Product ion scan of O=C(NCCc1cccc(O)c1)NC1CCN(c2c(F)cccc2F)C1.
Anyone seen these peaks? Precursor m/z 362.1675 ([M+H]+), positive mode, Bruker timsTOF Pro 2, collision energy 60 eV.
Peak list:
ms2 = [(77.0393,6),(91.0546,4,"C7H7+"),(93.0702,3,"C7H9+"),(100.0186,3,"C7H2N+"),(103.0546,7,"C8H7+"),(113.0201,3,"C6H3F2+"),(120.0248,13,"C7H3FN+"),(121.0651,9,"C8H9O+"),(127.0357,3,"C7H5F2+"),(140.0308,100,"C7H4F2N+"),(142.0467,8,"C7H6F2N+"),(148.0308,8),(154.0465,5,"C8H6F2N+"),(180.0623,5,"C10H8F2N+"),(182.0777,29,"C10H10F2N+")]
CCS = 178.7
